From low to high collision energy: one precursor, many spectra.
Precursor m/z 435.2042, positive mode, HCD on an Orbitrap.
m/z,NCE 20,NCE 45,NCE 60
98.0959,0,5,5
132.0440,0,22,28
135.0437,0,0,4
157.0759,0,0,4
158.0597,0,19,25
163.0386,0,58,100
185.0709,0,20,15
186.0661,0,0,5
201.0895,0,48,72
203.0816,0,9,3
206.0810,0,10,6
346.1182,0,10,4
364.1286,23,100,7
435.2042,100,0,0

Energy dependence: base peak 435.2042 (C24H27N4O4+) at low CE -> 163.0386 (C9H7O3+) at high CE.
Which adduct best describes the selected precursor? [M+H]+. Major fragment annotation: 364.1286 C20H18N3O4+, 346.1182 C20H16N3O3+, 201.0895 C11H11N3O+, 185.0709 C11H9N2O+, 163.0386 C9H7O3+, 158.0597 C10H8NO+, 132.0440 C8H6NO+. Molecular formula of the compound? C24H26N4O4. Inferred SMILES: N(Cc1nn(CCN2CCCC2)c(=O)c2ccccc12)C(=O)c1ccc(C(=O)OC)cc1.
